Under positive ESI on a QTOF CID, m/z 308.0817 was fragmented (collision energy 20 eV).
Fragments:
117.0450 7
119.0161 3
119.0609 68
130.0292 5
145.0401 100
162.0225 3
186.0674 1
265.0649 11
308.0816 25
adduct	[M+H]+
formula	C12H13N5O3S
smiles	O=C(NC1CCS(=O)(=O)C1)c1cccc(-n2cnnn2)c1
